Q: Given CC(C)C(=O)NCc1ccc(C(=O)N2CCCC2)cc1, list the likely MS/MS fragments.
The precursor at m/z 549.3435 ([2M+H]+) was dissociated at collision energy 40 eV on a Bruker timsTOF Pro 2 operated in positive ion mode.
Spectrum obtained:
188.108;113 <C12H14NO+>
204.103;29 <C12H14NO2+>
275.176;999 <C16H23N2O2+>
